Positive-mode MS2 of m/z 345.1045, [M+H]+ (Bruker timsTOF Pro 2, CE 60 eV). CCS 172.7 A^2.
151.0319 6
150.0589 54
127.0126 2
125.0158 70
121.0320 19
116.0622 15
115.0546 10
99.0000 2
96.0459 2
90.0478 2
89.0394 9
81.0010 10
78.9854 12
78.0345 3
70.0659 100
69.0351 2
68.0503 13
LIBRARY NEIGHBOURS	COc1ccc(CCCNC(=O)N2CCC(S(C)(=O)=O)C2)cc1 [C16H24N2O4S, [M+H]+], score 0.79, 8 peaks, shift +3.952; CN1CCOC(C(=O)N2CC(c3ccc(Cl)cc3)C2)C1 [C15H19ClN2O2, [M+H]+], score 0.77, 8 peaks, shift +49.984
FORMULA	C15H21ClN2O3S
FRAGMENTS	150.0589 C5H12NO2S+; 125.0158 C7H6Cl+; 121.0320 C4H9O2S+; 116.0622 C9H8+; 70.0659 C4H8N+
SMILES	C1CN(C(=O)NCCCc2ccc(Cl)cc2)CC1S(C)(=O)=O
